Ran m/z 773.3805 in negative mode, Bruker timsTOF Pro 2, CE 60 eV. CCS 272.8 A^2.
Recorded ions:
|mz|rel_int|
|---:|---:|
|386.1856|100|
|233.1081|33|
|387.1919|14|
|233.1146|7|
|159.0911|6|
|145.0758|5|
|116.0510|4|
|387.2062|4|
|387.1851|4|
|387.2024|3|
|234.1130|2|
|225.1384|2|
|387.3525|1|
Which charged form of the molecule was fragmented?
[2M-H]-
Empirical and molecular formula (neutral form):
C24H25N3O2
Major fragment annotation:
386.1856 C24H24N3O2-, 233.1081 C16H13N2-, 159.0911 C10H11N2-, 145.0758 C9H9N2-, 116.0510 C8H6N-
SMILES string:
Cc1ccc(-c2nn(-c3ccccc3)cc2CNC2CC3(C2)CC3C(=O)O)cc1
